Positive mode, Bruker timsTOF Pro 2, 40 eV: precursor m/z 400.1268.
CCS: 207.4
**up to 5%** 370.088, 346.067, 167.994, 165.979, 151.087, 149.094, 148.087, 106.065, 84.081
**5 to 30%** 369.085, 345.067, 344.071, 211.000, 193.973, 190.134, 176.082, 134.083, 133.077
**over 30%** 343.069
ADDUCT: [M+H]+
NEUTRAL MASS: 399.1188
PRECURSOR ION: C19H22N5OS2+
FRAGMENTS: 369.085 C18H17N4OS2+, 343.069 C16H15N4OS2+, 211.000 C8H7N2OS2+, 193.973 C8H4NOS2+, 190.134 C11H16N3+, 176.082 C9H10N3O+, 167.994 C7H6NS2+, 133.077 C8H9N2+
NEUTRAL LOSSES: CH5N (methylamine) to 369.085
FORMULA: C19H21N5OS2
RDBE: 12
GROUPS: amide; tertiary amine; aniline nitrogen; pyridine; piperazine; thiophene; thiazole
SMILES: CN1CCN(c2ccc(CNC(=O)c3cnc(-c4ccsc4)s3)cn2)CC1
